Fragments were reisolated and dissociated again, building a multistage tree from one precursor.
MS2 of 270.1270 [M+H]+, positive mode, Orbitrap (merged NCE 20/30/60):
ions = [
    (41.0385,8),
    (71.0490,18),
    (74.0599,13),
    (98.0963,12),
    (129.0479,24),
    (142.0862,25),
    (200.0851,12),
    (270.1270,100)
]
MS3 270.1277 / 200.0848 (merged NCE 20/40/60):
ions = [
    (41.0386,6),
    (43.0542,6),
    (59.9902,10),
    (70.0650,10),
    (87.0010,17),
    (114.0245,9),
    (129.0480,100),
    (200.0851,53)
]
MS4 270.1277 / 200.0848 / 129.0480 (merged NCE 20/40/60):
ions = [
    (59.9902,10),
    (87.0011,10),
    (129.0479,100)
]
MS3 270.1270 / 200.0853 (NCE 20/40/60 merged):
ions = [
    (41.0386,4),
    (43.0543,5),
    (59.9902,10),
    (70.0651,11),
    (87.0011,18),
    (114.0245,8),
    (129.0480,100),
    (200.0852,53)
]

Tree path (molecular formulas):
C12H20N3O2S+, minus C4H6O gives C8H14N3OS+, minus C3H5NO gives C5H9N2S+
1. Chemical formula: C12H19N3O2S
2. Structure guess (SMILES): CCN(C(=O)c1nnc(C(C)C)s1)C1CCOC1
